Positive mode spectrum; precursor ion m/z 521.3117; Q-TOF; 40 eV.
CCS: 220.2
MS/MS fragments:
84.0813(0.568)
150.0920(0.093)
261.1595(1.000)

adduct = [2M+H]+
formula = C15H20N2O2
fragments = 261.1595 C15H21N2O2+; 150.0920 C9H12NO+; 84.0813 C5H10N+
smiles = C1CCNC(C(=O)N2CCc3c(O)cccc3C2)C1
